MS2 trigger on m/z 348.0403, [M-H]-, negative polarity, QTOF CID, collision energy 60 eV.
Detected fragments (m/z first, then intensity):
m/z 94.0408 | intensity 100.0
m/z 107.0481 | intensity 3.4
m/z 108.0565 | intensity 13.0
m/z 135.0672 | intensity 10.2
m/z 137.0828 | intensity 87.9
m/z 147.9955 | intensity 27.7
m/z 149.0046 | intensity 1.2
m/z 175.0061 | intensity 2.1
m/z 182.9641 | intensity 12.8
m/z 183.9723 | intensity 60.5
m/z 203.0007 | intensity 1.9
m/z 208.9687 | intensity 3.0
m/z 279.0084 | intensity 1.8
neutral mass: 349.0497
precursor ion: C15H12Cl2N5O-
fragments: 183.9723 C8H4Cl2N-, 147.9955 C8H3ClN-, 137.0828 C6H9N4-, 108.0565 C5H6N3-, 94.0408 C4H4N3-
formula: C15H13Cl2N5O
rdbe: 11
groups: amide; benzene ring; indole; pyrrolidine; aryl chloride
smiles: O=C(c1[nH]c2ccc(Cl)cc2c1Cl)N1CCC(c2nnc[nH]2)C1
